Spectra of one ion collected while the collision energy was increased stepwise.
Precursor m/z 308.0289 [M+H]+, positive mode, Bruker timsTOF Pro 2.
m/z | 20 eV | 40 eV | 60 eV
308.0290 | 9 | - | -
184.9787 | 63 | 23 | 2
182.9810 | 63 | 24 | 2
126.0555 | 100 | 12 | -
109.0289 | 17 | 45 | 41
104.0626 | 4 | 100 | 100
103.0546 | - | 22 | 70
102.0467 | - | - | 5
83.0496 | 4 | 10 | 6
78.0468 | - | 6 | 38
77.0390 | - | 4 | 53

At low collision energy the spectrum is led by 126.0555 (C6H8NO2+); at high energy, 104.0626 (C8H8+) takes over.
Q: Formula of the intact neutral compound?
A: C14H14BrNO2
Q: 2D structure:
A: Cc1occc1C(=O)NC(C)c1ccccc1Br
